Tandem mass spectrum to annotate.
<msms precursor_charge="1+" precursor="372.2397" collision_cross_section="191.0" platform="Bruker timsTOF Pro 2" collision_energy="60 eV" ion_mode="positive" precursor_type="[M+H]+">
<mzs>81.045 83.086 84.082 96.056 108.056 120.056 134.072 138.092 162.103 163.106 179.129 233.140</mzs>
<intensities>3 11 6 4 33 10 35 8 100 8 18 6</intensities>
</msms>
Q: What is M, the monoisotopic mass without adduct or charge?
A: 371.2321
Q: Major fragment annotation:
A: 179.129 C9H15N4+; 162.103 C9H12N3+; 138.092 C8H12NO+; 134.072 C7H8N3+; 120.056 C6H6N3+; 108.056 C5H6N3+; 84.082 C5H10N+; 83.086 C6H11+
Q: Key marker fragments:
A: 84.082 = tetrahydropyridinium (piperidine type)
Q: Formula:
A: C20H29N5O2
Q: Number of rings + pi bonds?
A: 9
Q: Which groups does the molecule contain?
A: amide, aniline nitrogen, piperidine
Q: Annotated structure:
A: n1ncccc1N1CCCC(NC(=O)C2CN(C(=O)C3CCCCC3)C2)C1
Q: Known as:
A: 1-cyclohexanecarbonyl-N-[1-(pyridazin-3-yl)piperidin-3-yl]azetidine-3-carboxamide
